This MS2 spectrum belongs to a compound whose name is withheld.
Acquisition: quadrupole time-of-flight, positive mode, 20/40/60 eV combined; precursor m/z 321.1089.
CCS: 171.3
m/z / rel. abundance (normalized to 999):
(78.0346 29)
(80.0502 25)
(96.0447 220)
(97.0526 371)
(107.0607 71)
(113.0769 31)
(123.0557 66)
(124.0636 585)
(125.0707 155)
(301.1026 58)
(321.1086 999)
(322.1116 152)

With [M+H]+ as the ion type, we get M = 321.1089 - 1.0073 = 320.1016.
Taking C13H18F2N2O3S from the 69 candidates at 10 ppm (+3.1 ppm error, RDBE 5).
Fragment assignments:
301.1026 C13H18FN2O3S+, loss of hydrogen fluoride (FH)
124.0636 C6H8N2O+, loss of C7H11F2O2S
123.0557 C6H7N2O+, loss of C7H12F2O2S
107.0607 C6H7N2+, loss of C7H12F2O3S
96.0447 C5H6NO+, loss of C8H13F2NO2S
Assigned: 1-(3,3-difluorocyclohexyl)-N-(5-methyl-6-oxo-1,6-dihydropyridin-3-yl)methanesulfonamide / C13H18F2N2O3S / Cc1cc(NS(=O)(=O)CC2CCCC(F)(F)C2)c[nH]c1=O
